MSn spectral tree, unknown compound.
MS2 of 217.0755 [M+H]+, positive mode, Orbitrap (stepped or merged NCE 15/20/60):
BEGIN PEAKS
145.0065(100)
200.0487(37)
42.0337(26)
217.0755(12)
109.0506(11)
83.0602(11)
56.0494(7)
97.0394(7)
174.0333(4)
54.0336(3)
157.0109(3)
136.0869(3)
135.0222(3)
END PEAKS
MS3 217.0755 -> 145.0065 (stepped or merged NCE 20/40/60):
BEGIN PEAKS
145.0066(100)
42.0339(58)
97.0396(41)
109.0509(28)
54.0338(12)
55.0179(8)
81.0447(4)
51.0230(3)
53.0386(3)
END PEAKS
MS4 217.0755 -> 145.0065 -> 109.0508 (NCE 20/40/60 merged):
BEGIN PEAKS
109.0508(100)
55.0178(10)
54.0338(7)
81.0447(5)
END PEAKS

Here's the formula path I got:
C7H13N4O2S+ -(C3H8N2)-> C4H5N2O2S+
1. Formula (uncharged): C7H12N4O2S
2. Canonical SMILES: c1c(S(=O)(=O)N2CC(N)C2)cnn1C
3. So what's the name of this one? 1-[(1-methyl-1H-pyrazol-4-yl)sulfonyl]azetidin-3-amine
